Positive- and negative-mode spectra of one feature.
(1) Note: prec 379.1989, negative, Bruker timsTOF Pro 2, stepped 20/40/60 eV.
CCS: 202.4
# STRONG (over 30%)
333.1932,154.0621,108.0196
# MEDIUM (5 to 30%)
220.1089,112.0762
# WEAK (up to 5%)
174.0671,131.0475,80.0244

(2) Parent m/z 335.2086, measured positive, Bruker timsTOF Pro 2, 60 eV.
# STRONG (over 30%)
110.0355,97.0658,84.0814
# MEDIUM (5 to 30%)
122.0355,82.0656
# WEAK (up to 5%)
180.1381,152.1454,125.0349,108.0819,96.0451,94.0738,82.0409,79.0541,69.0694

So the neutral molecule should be 334.2007 from 379.1989 as [M+HCOO]-; 334.2013 from 335.2086 as [M+H]+.
Which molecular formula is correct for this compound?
C17H26N4O3
Which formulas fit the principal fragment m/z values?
from the [M+HCOO]- precursor, 333.1932 C17H25N4O3-; 220.1089 C11H14N3O2-; 154.0621 C6H8N3O2-; 112.0762 C6H10NO-; 108.0196 C4H2N3O-
Which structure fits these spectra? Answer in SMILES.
CCOC(=O)c1ncn(C2CCN(C(=O)C3CC3CC)CC2)c1N
